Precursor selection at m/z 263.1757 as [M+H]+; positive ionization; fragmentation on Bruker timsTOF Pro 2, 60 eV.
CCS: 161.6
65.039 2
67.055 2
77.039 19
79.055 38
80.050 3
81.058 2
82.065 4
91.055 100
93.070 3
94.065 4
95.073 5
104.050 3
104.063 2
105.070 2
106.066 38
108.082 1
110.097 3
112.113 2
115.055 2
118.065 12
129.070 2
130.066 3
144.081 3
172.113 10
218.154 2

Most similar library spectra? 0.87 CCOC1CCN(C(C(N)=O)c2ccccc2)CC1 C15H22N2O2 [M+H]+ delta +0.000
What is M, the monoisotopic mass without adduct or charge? 262.1681
Formula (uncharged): C15H22N2O2
What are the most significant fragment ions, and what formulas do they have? 172.113 C12H14N+; 118.065 C8H8N+; 106.066 C7H8N+; 95.073 C6H9N+; 94.065 C6H8N+; 91.055 C7H7+; 79.055 C6H7+; 77.039 C6H5+
Deduced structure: CC(O)C1CCN(C(=O)C(N)c2ccccc2)CC1
